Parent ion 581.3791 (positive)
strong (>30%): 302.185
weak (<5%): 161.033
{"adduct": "[2M+Na]+", "neutral_mass": "279.1947", "formula": "C15H25N3O2", "fragments": "302.185 C15H25N3NaO2+, 161.033 C6H6N2NaO2+", "groups": "urea; piperidine", "smiles": "Cc1ocnc1CNC(=O)N1CCCCC1CC(C)C", "instrument": "Bruker timsTOF Pro 2", "collision_energy": "20/40/60 eV combined", "ccs": "245.0"}
